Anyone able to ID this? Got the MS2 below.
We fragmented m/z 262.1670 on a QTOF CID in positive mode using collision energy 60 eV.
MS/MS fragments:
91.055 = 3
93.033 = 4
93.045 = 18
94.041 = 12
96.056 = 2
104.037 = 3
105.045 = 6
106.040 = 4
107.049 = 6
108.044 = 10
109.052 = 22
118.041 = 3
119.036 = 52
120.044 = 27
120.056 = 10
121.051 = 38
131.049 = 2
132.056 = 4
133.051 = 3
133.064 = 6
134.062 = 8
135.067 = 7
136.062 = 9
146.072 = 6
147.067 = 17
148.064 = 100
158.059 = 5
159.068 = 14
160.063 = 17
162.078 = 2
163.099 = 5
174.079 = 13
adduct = [M+H]+
formula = C13H19N5O
name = 2,6-diethyl-4-{1H-pyrazolo[3,4-d]pyrimidin-4-yl}morpholine
smiles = CCC1CN(c2ncnc3[nH]ncc23)CC(CC)O1
